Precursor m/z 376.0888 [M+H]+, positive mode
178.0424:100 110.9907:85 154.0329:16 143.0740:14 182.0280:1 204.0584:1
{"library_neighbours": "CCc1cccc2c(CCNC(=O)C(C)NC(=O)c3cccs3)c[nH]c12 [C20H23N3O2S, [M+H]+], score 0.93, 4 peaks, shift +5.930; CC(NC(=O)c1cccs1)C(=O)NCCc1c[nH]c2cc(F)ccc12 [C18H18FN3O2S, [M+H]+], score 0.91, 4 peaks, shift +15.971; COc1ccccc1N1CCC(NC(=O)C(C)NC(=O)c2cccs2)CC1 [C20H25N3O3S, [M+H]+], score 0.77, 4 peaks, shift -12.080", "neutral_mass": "375.0808", "formula": "C18H18ClN3O2S", "precursor_ion": "C18H19ClN3O2S+", "smiles": "CC(NC(=O)c1cccs1)C(=O)NCCc1c[nH]c2ccc(Cl)cc12", "instrument": "Bruker timsTOF Pro 2", "collision_energy": "40 eV", "ccs": "258.7"}
